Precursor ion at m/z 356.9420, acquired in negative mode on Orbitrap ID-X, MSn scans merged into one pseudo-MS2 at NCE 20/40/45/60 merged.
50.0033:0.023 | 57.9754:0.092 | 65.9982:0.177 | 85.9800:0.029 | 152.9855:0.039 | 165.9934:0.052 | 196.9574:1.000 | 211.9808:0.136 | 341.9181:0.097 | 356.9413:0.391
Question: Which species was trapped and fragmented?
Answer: [M-H]-
Question: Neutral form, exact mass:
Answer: 357.9501
Question: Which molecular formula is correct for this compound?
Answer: C14H9Cl3N2OS
Question: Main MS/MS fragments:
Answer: 341.9181 C13H5Cl3N2OS-; 165.9934 C7H3ClN2O-
Question: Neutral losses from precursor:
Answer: CH3 (a methyl radical) to 341.9181
Question: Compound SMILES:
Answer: CSc1nc2cc(Oc3cccc(Cl)c3Cl)c(Cl)cc2[nH]1
Question: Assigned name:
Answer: Triclabendazole
